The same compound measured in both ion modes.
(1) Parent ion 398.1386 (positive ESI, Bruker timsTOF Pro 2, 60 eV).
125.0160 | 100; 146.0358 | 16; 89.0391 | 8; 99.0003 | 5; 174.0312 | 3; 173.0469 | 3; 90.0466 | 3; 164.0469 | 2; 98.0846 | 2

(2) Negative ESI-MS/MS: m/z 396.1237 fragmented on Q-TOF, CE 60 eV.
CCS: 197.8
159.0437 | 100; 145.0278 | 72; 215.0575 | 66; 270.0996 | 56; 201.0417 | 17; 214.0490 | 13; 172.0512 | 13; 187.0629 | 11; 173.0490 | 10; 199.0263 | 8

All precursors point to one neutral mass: 397.1313 from 398.1386 as [M+H]+, 397.1310 from 396.1237 as [M-H]-.
FORMULA	C20H20ClN5O2
FRAGMENTS	from the [M-H]- precursor, 270.0996 C13H12N5O2-; 215.0575 C10H7N4O2-; 201.0417 C9H5N4O2-; 199.0263 C9H3N4O2-; 187.0629 C9H7N4O-
SMILES	O=C(c1cc2c(=O)[nH]cnc2cn1)N1CCCN(Cc2ccc(Cl)cc2)CC1
